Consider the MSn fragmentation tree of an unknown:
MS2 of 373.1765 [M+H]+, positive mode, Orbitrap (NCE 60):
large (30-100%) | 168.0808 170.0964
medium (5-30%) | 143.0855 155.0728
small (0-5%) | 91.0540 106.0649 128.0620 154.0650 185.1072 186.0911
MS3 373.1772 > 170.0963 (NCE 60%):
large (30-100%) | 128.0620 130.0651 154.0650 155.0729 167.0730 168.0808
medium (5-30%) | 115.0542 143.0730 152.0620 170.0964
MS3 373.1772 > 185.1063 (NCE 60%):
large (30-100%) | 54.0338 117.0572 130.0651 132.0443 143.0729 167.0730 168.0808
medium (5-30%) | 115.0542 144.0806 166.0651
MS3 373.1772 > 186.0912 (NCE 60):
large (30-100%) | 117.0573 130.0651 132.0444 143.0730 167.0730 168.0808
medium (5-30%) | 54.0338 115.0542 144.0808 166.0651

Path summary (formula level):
C21H21N6O+ -(C9H9N5O)-> C12H12N+
C21H21N6O+ -(C9H8N4O)-> C12H13N2+
C21H21N6O+ -(C9H9N5)-> C12H12NO+
FORMULA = C21H20N6O
SMILES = O=C(NC1CCCc2c1[nH]c1ccccc21)C(c1ccccc1)n1cnnn1
